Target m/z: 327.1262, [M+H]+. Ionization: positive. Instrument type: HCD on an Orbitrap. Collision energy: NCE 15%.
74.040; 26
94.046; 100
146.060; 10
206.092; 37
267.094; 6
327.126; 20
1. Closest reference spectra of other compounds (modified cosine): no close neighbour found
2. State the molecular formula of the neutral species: C14H16F2N4O3
3. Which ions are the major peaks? 267.094 C13H13F2N2O2+; 206.092 C10H12N3O2+; 146.060 C9H8NO+; 94.046 C3H6F2N+; 74.040 C3H5FN+
4. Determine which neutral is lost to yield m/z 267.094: CH4N2O
5. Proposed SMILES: NC(CC(F)F)C(=O)Nc1ccc(C2CC(=O)NC(=O)N2)cc1
